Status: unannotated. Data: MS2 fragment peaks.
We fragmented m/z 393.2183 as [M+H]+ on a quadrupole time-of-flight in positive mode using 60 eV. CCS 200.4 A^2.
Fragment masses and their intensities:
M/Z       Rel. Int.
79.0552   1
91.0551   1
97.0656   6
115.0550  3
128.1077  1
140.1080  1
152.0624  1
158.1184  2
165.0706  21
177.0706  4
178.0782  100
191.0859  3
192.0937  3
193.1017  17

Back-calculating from [M+H]+, 393.2183 - 1.0073 yields a neutral mass of 392.2110 Da.
Neutral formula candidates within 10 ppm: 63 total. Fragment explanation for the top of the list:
C17H28N8OS +0.9 ppm, 94%
C24H28N2O3 +2.6 ppm, 99%
C18H29N6O2P +5.3 ppm, 96%
Since C24H28N2O3 explains more fragment intensity than any rival, it was chosen (+2.6 ppm, RDBE 12).
Can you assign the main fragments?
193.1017 C15H13+, loss of C9H16N2O3
191.0859 C15H11+, loss of C9H18N2O3
178.0782 C14H10+, loss of C10H19N2O3
177.0706 C14H9+, loss of C10H20N2O3
165.0706 C13H9+, loss of C11H20N2O3
97.0656 C6H9O+, loss of C18H20N2O2
We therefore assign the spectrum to O=C(NC1CCc2ccc(-c3ccccc3)cc21)N1CCOC2(CCOCC2)C1, a compound of formula C24H28N2O3.
